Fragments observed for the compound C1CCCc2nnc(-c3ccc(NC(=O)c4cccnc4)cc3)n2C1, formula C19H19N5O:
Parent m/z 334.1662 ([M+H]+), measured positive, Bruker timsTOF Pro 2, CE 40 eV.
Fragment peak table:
# mass/charge,height
106.0288,0.04
224.0824,0.28
228.1378,0.04
230.1290,0.08
250.0987,0.09
279.1122,0.39
292.1199,0.10
334.1668,1.00
